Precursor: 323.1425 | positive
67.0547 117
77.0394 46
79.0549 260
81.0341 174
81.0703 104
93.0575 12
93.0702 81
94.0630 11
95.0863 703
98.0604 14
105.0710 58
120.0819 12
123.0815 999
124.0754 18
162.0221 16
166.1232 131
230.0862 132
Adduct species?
[M+H]+
What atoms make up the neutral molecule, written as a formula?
C16H22N2O3S
Fragment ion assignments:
230.0862 C10H16NO3S+, 123.0815 C8H11O+, 95.0863 C7H11+, 81.0341 C5H5O+, 79.0549 C6H7+
The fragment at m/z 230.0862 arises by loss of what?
C6H7N
Give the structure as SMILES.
O=C(NCCS(=O)(=O)Nc1ccccc1)C1C2CCCCC21
Instrument:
Bruker timsTOF Pro 2
Collision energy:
40 eV
Collision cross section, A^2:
178.6
